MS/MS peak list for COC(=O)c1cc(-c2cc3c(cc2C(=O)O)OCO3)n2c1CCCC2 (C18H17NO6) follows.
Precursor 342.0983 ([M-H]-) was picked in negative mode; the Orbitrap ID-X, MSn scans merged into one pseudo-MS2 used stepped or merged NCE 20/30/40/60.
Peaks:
strong (>30%): 153.058 182.061 183.069 240.103 [C15H14NO2-] 242.082 [C14H12NO3-] 270.077 [C15H12NO4-]
medium (5-30%): 118.030 [C7H4NO-] 180.082 181.053 181.090 197.048 [C12H7NO2-] 210.056 [C13H8NO2-] 212.072 [C13H10NO2-] 241.074 [C14H11NO3-] 268.097 [C16H14NO3-] 298.108 [C17H16NO4-]
